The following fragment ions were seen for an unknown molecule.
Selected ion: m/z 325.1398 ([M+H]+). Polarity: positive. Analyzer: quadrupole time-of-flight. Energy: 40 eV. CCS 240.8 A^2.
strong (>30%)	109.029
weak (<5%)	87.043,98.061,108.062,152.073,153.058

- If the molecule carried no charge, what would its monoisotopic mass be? 324.1321
- Formula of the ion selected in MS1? C15H21N2O6+
- Peak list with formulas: 109.029 C6H5O2+; 98.061 C5H8NO+
- Calculated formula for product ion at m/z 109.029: C6H5O2+
- Proposed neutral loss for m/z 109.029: C9H16N2O4
- Provide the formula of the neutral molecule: C15H20N2O6
- Unsaturation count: 7
- Functional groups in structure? carboxylic acid; amide; morpholine; furan
- SMILES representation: CC(=O)N(CC(=O)O)CC1CN(C(=O)c2ccoc2C)CCO1
- So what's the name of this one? 2-(N-{[4-(2-methylfuran-3-carbonyl)morpholin-2-yl]methyl}acetamido)acetic acid
